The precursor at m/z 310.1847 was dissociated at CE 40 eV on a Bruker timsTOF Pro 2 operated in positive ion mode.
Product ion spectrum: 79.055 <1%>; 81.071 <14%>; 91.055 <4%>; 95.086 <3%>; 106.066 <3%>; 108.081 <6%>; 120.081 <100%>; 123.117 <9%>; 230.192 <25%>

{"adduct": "[M+H]+", "formula": "C17H27NO2S", "smiles": "CC1(C)CCCC(CNc2ccccc2CS(C)(=O)=O)C1"}
